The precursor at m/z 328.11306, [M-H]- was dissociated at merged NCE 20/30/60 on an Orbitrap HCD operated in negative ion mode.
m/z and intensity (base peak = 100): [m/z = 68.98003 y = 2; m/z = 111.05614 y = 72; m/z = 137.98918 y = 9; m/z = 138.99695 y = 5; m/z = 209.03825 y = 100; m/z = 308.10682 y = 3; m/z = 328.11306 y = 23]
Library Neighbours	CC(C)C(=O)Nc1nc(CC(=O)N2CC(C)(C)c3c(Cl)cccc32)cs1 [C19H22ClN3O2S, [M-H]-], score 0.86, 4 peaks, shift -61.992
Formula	C14H20FN3O3S
Fragments	209.03825 C9H9N2O2S-; 138.99695 C5H3N2OS-; 137.98918 C5H2N2OS-
Groups	amide; alcohol; pyrrolidine; thiazole
Smiles	CC(C)C(=O)Nc1nc(CC(=O)N2CC(F)CC2CO)cs1
